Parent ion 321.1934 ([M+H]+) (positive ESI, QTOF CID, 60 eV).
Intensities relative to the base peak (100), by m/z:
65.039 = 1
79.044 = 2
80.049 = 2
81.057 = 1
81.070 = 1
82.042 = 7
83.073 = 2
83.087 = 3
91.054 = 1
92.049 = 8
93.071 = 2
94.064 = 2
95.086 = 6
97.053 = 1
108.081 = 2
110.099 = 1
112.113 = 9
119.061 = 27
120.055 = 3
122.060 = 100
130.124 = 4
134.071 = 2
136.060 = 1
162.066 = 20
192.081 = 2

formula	C16H24N4O3
smiles	CC1CN(C(=O)NCc2ncc3c(n2)CCOC3)CC1(C)CO
